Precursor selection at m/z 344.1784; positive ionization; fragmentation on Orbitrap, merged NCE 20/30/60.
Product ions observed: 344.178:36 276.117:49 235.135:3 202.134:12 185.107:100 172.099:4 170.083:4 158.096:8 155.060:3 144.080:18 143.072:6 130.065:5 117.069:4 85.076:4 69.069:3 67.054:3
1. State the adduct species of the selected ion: [M+H]+
2. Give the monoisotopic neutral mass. 343.1718
3. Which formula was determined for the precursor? C19H26N3OS+
4. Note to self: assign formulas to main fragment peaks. 276.117 C14H18N3OS+, 185.107 C12H13N2+, 144.080 C10H10N+
5. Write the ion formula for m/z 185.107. C12H13N2+
6. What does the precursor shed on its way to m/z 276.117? C5H8
7. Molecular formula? C19H25N3OS
8. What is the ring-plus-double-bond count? 9
9. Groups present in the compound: amide; thioether; benzene ring; pyrazole
10. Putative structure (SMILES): Cn1cc(-c2ccc(CCNC(=O)CSC3CCCC3)cc2)cn1
